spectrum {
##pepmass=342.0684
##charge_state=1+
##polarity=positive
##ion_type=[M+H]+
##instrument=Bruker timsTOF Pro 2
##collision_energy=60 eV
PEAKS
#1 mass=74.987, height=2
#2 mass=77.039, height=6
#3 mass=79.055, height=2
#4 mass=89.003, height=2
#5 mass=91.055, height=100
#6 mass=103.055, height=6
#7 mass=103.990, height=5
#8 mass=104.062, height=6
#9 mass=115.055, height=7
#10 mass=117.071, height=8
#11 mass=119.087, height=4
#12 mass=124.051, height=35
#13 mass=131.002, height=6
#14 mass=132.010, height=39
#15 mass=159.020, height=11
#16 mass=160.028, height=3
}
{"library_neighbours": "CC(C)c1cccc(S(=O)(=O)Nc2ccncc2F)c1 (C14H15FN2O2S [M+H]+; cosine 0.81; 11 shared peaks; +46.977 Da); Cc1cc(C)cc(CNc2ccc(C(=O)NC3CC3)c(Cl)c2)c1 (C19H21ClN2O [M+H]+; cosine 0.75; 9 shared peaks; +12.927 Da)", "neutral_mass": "341.0601", "formula": "C14H16ClN3O3S", "smiles": "c1cc(S(=O)(=O)Nc2cnn(C)c(=O)c2Cl)ccc1CCC"}
